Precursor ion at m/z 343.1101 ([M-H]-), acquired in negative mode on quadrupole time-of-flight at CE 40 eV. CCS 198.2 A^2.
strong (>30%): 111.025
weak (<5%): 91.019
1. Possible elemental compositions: C18H17FN2O4 (+0.4 ppm), C11H25N2O6PS (+0.8 ppm), C19H13FN6 (-3.5 ppm), C12H24O9S (+9.5 ppm); 82 CHNOPSFCl formulas within 10 ppm
2. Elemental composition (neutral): C18H17FN2O4
3. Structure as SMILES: O=C(O)c1ccc(C(=O)N2CCC(Oc3ccc(F)cc3)CC2)cn1
